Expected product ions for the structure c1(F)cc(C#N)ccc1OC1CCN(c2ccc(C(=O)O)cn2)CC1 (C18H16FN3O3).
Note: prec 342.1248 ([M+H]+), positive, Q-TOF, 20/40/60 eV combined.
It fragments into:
78.0338	5
92.0496	2
119.0606	4
122.0238	13
124.0396	7
131.0606	8
133.0400	6
133.0761	3
137.0473	5
147.0556	3
150.0550	9
151.0507	54
163.0506	20
164.0597	5
165.0663	34
177.0662	32
191.0818	15
205.0975	28
342.1253	100
